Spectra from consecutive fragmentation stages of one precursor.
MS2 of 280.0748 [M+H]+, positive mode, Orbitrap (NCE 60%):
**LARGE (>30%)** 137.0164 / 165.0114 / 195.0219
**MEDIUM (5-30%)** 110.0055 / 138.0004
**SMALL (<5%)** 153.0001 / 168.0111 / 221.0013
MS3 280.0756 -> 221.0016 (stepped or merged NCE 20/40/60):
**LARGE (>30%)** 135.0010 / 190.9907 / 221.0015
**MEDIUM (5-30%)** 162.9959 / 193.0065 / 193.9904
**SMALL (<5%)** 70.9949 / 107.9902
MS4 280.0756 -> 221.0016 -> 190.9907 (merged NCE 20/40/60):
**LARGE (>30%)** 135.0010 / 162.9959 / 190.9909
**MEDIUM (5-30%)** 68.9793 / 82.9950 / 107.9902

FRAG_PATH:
C12H14N3O3S+ -(C3H9N)-> C9H5N2O3S+ -(CH2O)-> C8H3N2O2S+
Question: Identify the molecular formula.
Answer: C12H13N3O3S
Question: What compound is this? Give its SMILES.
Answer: CC(C)NC(=O)Nc1nc2cc3c(cc2s1)OCO3
